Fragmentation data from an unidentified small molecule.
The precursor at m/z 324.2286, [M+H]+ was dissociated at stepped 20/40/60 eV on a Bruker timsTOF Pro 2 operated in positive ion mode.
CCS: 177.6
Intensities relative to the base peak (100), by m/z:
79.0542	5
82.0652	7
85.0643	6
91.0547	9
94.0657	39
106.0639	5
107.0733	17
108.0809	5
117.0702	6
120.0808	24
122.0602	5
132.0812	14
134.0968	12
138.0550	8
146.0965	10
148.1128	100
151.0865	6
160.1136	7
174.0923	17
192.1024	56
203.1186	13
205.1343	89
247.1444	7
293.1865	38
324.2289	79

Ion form [M+H]+; neutral M computed as 324.2286 - 1.0073 = 323.2213.
Accurate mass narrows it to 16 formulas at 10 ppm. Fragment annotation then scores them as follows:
C17H29N3O3 +1.3 ppm, 92%
C10H26FN9O2 +6.1 ppm, 49%
C15H26FN7 -6.3 ppm, 55%
C13H25N9O +9.6 ppm, 91%
Although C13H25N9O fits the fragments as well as C17H29N3O3 does, the formula is C17H29N3O3 (+1.3 ppm, RDBE 5).
Top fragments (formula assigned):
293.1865 C16H25N2O3+, loss of methylamine (CH5N)
205.1343 C12H17N2O+, loss of C5H13NO2
192.1024 C11H14NO2+, loss of C6H16N2O
174.0923 C11H12NO+, loss of C6H18N2O2
148.1128 C10H14N+, loss of C7H16N2O3
120.0808 C8H10N+, loss of C9H20N2O3
94.0657 C6H8N+, loss of C11H22N2O3
Give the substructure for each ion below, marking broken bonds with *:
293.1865 *C(=O)c1ccc(C2CCCCN2CC(O)COCC)n1C
94.0657 *CN1CCCCC1*
It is 5-[1-(3-ethoxy-2-hydroxypropyl)piperidin-2-yl]-N,1-dimethyl-1H-pyrrole-2-carboxamide, C17H29N3O3; SMILES string CCOCC(O)CN1CCCCC1c1ccc(C(=O)NC)n1C.
